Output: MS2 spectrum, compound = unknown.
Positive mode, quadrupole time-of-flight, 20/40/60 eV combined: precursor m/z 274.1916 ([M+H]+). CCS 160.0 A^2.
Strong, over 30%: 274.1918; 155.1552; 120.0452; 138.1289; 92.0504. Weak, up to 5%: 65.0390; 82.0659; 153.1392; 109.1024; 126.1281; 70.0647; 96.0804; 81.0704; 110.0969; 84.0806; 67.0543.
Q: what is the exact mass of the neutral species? 273.1841
Annotated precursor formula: C16H24N3O+
Dominant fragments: 155.1552 C9H19N2+, 138.1289 C9H16N+, 120.0452 C7H6NO+
Assign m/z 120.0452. C7H6NO+
Proposed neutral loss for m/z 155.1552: C7H5NO
Which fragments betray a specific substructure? 70.0647 = pyrrolinium (proline/pyrrolidine immonium)
Provide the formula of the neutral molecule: C16H23N3O
Compute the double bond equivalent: 7
Functional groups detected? amide; secondary amine; pyridine; piperidine; pyrrolidine
Annotation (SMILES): O=C(Cc1cccnc1)N1CCC(C2CCNC2)CC1
